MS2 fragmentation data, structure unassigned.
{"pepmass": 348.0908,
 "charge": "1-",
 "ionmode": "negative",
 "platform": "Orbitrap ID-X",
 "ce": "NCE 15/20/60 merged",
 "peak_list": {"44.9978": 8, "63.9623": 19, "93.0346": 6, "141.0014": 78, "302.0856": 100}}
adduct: [M+HCOO]-
neutral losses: CH2O2 (formic acid from the adduct) to 302.0856
formula: C16H17NO3S
name: 3-(benzenesulfonyl)-N-(2-methylphenyl)propanamide
smiles: Cc1ccccc1NC(=O)CCS(=O)(=O)c1ccccc1
